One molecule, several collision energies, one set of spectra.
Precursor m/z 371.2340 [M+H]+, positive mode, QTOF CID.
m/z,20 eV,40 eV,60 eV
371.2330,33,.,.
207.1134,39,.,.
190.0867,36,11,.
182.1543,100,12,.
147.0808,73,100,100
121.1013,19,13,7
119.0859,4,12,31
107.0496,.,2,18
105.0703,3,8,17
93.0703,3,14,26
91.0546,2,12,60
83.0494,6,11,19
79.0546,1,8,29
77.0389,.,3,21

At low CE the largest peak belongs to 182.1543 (C11H20NO+); by high CE, 147.0808 (C10H11O+) is largest.
Formula	C22H30N2O3
Smiles	O=C(NCCc1ccc2c(c1)CCO2)N1CC2(CCC2)C1C1CCOCC1
